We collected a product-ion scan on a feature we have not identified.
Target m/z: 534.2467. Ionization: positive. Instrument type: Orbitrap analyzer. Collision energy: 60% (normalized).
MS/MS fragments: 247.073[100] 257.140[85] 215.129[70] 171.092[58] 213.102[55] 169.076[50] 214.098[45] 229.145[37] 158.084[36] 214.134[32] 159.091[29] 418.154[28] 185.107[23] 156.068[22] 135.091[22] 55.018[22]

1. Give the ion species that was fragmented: [M+H]+
2. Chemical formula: C30H30F3N5O
3. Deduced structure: CNC(=O)CCc1cc(-c2ccc(-c3ccc(C(F)(F)F)cc3)cc2)nn1-c1ccc(N2CCNCC2)cc1
4. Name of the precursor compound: ILK-IN-2
